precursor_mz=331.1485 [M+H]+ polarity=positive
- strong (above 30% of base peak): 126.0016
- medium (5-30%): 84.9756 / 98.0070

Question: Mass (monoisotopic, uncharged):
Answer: 330.1402
Question: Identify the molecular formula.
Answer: C18H22N2O2S
Question: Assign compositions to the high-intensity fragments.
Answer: 126.0016 C5H4NOS+; 98.0070 C4H4NS+
Question: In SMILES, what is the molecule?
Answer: Cc1ccc(C)c(OC2CCN(C(=O)c3csc(C)n3)CC2)c1
Question: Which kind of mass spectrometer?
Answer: Bruker timsTOF Pro 2
Question: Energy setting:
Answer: 60 eV
Question: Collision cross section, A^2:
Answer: 183.5
